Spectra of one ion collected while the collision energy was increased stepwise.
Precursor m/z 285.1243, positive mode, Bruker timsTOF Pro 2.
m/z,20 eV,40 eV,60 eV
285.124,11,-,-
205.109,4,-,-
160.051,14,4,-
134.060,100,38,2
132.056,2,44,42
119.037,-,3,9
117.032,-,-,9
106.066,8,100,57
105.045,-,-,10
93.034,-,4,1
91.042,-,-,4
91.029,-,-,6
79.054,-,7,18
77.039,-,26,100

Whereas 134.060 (C8H8NO+) is the most intense fragment under gentle conditions, 77.039 (C6H5+) prevails under harsh ones.
Adduct	[M+H]+
Fragments	134.060 C8H8NO+; 106.066 C7H8N+; 79.054 C6H7+; 77.039 C6H5+
Formula	C16H16N2O3
Smiles	CC(=O)Nc1ccc(OC(=O)N(C)c2ccccc2)cc1
Name	4-acetamidophenyl N-methyl-N-phenylcarbamate
